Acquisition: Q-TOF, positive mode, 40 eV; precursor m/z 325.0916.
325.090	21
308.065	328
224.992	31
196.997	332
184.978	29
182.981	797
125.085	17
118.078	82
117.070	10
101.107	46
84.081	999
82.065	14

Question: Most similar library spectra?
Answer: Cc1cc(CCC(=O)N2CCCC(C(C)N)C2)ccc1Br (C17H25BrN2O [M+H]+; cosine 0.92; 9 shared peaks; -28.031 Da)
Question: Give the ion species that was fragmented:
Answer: [M+H]+
Question: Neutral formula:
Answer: C15H21BrN2O
Question: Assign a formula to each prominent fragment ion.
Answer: 308.065 C15H19BrNO+, 196.997 C9H10Br+, 182.981 C8H8Br+, 118.078 C9H10+, 84.081 C5H10N+
Question: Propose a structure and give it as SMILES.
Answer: Cc1cc(CCC(=O)NCC2CCCN2)ccc1Br
